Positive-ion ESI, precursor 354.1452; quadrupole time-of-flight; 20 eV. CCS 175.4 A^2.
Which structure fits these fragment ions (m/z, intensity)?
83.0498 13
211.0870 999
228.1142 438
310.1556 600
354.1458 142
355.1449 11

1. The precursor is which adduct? [M+H]+
2. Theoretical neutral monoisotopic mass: 353.1376
3. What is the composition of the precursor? C19H20N3O4+
4. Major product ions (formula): 310.1556 C18H20N3O2+, 228.1142 C13H14N3O+, 211.0870 C13H11N2O+
5. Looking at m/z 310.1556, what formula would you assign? C18H20N3O2+
6. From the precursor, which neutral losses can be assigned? CO2 (carbon dioxide) to 310.1556
7. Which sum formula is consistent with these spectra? C19H19N3O4
8. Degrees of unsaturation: 12
9. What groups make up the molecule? carboxylic acid, amide, benzene ring, pyridine
10. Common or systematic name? 1-({[3-(pyridine-4-amido)phenyl]methyl}carbamoyl)cyclobutane-1-carboxylic acid
11. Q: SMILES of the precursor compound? c1ccc(NC(=O)c2ccncc2)cc1CNC(=O)C1(C(=O)O)CCC1
